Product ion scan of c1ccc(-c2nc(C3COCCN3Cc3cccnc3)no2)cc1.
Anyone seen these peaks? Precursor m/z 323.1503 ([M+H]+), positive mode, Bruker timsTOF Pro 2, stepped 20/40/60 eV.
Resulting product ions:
65.0387 4
77.0385 4
92.0498 60
94.0654 47
105.0337 7
177.1028 100
200.0821 2
230.0923 5
323.1506 7
